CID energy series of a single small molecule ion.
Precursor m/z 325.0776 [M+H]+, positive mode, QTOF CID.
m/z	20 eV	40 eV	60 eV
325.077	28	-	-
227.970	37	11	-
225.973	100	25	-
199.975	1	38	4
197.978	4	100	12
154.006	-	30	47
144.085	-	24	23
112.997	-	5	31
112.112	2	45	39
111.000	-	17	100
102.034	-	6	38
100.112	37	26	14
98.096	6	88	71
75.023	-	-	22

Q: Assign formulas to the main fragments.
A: 225.973 C9H5ClNO2S+; 197.978 C8H5ClNOS+; 154.006 C7H5ClNO+; 144.085 C7H14NS+; 112.112 C7H14N+; 102.034 C7H4N+; 100.112 C6H14N+; 98.096 C6H12N+
Q: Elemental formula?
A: C15H17ClN2O2S
Q: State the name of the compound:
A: 2-[(5-chloro-1,3-benzoxazol-2-yl)sulfanyl]-1-(3-methylpiperidin-1-yl)ethan-1-one
Q: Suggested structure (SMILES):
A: CC1CCCN(C(=O)CSc2nc3cc(Cl)ccc3o2)C1
